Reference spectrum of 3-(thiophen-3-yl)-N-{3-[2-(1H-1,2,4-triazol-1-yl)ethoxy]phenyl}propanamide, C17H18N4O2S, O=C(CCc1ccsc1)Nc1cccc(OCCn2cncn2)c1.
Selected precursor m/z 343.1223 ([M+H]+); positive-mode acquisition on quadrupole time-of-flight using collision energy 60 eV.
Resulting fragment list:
70.0404 9 C2H4N3+
77.0389 6 C6H5+
91.0545 26 C7H7+
92.0508 16 C6H6N+
93.0578 17 C6H7N+
96.0559 10 C4H6N3+
97.0110 100 C5H5S+
108.0814 10 C7H10N+
109.0528 7
111.0266 21 C6H7S+
118.0654 12 C8H8N+
136.0761 18 C8H10NO+
Ion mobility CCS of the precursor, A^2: 171.1
